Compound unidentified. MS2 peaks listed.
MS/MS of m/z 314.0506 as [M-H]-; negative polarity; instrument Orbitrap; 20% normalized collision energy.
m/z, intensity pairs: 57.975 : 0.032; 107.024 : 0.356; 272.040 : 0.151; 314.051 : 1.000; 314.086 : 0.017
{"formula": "C14H10FN5OS", "smiles": "n12nc(-c3cnoc3C)sc1nnc2Cc1ccccc1F"}
